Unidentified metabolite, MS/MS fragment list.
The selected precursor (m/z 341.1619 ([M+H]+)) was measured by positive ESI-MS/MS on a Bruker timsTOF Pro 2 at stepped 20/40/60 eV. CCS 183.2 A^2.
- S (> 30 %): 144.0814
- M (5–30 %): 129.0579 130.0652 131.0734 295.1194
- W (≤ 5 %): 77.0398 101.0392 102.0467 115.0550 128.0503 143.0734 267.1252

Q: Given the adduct [M+H]+, what is the neutral mass? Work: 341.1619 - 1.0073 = 340.1546 Da.
The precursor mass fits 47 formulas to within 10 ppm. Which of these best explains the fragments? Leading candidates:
C18H20N4O3 +3.2 ppm, 99%
C12H21N8O2P +6.2 ppm, 100%
C11H17FN10O2 +7.7 ppm, 100%
Rather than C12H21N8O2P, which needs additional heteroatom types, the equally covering C18H20N4O3 is selected (+3.2 ppm, RDBE 11).
Annotated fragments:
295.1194 C16H15N4O2+, loss of ethanol (C2H6O)
267.1252 C15H15N4O+, loss of C3H6O2 (methyl acetate or propionic acid)
144.0814 C10H10N+, loss of C8H11N3O3
131.0734 C9H9N+, loss of C9H12N3O3
130.0652 C9H8N+, loss of C9H13N3O3
129.0579 C9H7N+, loss of C9H14N3O3
128.0503 C9H6N+, loss of C9H15N3O3
115.0550 C9H7+, loss of C9H14N4O3
101.0392 C8H5+, loss of C10H16N4O3
Structure: C#Cc1cccc(N(C)CC(=O)Nc2c(C(=O)OCC)cnn2C)c1 (C18H20N4O3).
